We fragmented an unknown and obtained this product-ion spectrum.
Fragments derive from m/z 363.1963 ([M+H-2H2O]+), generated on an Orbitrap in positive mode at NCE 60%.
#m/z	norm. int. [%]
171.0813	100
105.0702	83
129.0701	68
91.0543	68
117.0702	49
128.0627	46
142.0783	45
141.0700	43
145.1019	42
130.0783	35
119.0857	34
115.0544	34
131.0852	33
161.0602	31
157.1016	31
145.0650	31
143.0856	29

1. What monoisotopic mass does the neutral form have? 398.2093
2. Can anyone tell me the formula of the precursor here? C24H27O3+
3. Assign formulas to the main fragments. 171.0813 C12H11O+, 129.0701 C10H9+, 117.0702 C9H9+, 105.0702 C8H9+, 91.0543 C7H7+
4. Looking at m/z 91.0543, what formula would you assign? C7H7+
5. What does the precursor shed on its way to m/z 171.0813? C12H16O2
6. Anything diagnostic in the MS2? 91.0543 = benzyl/tropylium
7. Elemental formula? C24H30O5
8. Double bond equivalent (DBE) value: 10
9. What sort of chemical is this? Fatty alcohols
10. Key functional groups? carboxylic acid, alcohol, benzene ring, alkyne
11. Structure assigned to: beraprost
12. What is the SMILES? CC#CCC(C)C(O)C=CC1C(O)CC2Oc3c(CCCC(=O)O)cccc3C21
